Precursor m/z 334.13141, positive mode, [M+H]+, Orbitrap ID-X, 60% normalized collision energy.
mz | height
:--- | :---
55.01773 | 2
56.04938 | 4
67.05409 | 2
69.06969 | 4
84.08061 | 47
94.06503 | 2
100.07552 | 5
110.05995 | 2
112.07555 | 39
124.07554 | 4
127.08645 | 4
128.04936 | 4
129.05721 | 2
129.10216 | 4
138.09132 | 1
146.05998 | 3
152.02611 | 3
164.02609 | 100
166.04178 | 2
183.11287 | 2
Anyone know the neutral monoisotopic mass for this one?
333.1244
Provide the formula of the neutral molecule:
C17H20ClN3O2
What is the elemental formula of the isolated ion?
C17H21ClN3O2+
Determine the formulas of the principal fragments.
164.02609 C9H7ClN+; 128.04936 C9H6N+; 127.08645 C6H11N2O+; 124.07554 C7H10NO+; 112.07555 C6H10NO+; 100.07552 C5H10NO+; 84.08061 C5H10N+; 56.04938 C3H6N+
Substructure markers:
84.08061 = tetrahydropyridinium (piperidine type)
Structural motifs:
amide, benzene ring, indole, piperidine, aryl chloride
What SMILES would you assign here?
NC(=O)C1CCCN(C(=O)CCn2ccc3cc(Cl)ccc32)C1
